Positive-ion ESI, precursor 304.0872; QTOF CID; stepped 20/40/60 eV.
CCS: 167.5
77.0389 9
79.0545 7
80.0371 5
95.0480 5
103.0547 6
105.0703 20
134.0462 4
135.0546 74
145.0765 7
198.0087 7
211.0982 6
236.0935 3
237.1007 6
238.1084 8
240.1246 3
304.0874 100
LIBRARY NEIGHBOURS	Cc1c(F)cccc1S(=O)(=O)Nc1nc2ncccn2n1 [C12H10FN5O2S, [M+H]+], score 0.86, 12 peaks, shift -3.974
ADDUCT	[M+H]+
CANDIDATE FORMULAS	C18H10FN3O (-2.9 ppm), C13H13N5O2S (+3.1 ppm), C7H16Cl2FN7O (+7.2 ppm); 50 CHNOPSFCl formulas within 10 ppm
FORMULA	C13H13N5O2S
RDBE	10
NAME	2,5-dimethyl-N-{[1,2,4]triazolo[1,5-a]pyrimidin-2-yl}benzene-1-sulfonamide
SMILES	Cc1ccc(C)c(S(=O)(=O)Nc2nc3ncccn3n2)c1
